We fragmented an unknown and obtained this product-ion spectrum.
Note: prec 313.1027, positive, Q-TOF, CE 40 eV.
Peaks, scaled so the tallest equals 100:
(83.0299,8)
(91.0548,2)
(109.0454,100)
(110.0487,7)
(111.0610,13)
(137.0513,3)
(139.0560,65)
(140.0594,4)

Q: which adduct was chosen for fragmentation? [M+H]+. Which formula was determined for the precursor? C14H18FN2O3S+. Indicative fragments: 109.0454 = fluorobenzyl; 91.0548 = benzyl/tropylium. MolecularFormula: C14H17FN2O3S. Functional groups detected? amide; methoxy; urea; thioether; benzene ring; aryl fluoride. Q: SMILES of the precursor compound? C=CCNC(=O)NC(=O)CSCc1cc(F)ccc1OC.
